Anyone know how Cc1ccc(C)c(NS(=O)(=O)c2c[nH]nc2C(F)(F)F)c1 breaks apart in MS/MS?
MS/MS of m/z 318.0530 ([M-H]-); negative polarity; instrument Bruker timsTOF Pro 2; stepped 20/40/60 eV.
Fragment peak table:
strong (>30%): 106.0040 134.0100 197.9716 [C4HF3N2O2S-] 278.0403 [C12H9FN3O2S-] 298.0468 [C12H10F2N3O2S-] 318.0527 [C12H11F3N3O2S-]
medium (5-30%): 135.0175 [C4H2F3N2-] 214.0789
